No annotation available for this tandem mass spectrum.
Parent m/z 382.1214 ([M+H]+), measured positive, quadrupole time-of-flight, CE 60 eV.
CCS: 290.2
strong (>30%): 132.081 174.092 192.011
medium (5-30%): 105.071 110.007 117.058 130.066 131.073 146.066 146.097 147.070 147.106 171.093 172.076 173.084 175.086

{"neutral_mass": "381.1147", "precursor_ion": "C20H20N3O3S+", "fragments": "192.011 C9H6NO2S+; 174.092 C11H12NO+; 146.097 C10H12N+; 132.081 C9H10N+; 105.071 C8H9+", "formula": "C20H19N3O3S", "rdbe": "13", "groups": "amide; lactam; benzene ring; thiophene", "smiles": "Cc1oc(-c2cccs2)nc1C(=O)NC(C)c1ccc2c(c1)CCC(=O)N2"}
